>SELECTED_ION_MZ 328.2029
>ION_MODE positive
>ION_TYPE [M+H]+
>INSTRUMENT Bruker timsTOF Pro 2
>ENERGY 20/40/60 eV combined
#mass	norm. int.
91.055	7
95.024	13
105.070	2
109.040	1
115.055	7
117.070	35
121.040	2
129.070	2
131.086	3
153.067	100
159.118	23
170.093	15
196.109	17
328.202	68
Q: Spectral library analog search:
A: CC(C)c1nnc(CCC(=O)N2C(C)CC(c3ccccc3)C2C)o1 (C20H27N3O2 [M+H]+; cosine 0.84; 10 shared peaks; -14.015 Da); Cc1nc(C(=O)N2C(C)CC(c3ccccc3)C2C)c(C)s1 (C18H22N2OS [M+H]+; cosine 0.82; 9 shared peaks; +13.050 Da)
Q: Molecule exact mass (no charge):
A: 327.1947
Q: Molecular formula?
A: C19H25N3O2
Q: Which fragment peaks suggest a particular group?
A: 91.055 = benzyl/tropylium
Q: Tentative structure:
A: c1ccccc1C1CC(C)N(C(=O)c2ccn(CCOC)n2)C1C
Q: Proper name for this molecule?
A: 3-(2,5-dimethyl-3-phenylpyrrolidine-1-carbonyl)-1-(2-methoxyethyl)-1H-pyrazole
